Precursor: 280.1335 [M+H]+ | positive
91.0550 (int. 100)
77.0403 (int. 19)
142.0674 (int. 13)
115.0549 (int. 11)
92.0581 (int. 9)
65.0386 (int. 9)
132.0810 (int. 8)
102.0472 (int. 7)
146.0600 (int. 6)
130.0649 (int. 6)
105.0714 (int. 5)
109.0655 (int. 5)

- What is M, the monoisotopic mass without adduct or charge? 279.1259
- Formula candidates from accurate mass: C18H17NO2 (+1.1 ppm), C11H17N7S (-1.4 ppm), C10H18F5NO2 (+1.6 ppm), C12H19F2NO4 (-7.1 ppm); 20 CHNOPSFCl formulas within 10 ppm
- Best-fit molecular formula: C18H17NO2
- Any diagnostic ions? 77.0403 = phenyl
- Structure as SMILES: Cc1cccc(N2C(=O)C3C(C2=O)C2C=CC3C23CC3)c1
- Which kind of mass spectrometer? Bruker timsTOF Pro 2
- CE: 60 eV
- Collision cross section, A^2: 164.0
